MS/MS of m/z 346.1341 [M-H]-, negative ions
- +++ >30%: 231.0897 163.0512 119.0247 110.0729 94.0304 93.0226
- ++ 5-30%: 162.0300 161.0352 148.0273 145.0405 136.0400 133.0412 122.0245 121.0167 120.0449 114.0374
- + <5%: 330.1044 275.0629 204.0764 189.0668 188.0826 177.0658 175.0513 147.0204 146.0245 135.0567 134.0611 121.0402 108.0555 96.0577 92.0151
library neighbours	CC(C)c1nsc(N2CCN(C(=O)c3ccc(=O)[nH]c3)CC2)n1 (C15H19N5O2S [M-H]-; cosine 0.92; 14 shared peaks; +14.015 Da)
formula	C16H21N5O2S
fragments	163.0512 C8H7N2O2-, 119.0247 C6H3N2O-, 94.0304 C5H4NO-
smiles	CC(C)Cc1nsc(N2CCN(C(=O)c3ccc(=O)[nH]c3)CC2)n1
name	5-{4-[3-(2-methylpropyl)-1,2,4-thiadiazol-5-yl]piperazine-1-carbonyl}-1,2-dihydropyridin-2-one
instrument	Bruker timsTOF Pro 2
collision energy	60 eV
ccs	195.6
